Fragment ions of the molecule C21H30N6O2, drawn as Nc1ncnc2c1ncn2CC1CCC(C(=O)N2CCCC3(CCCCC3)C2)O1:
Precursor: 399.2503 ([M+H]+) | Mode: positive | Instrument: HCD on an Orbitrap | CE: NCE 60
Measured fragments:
30-100%	81.0698 / 95.0855 / 136.0618 / 218.1040 / 264.1960
5-30%	83.0490 / 154.1591 / 180.1385
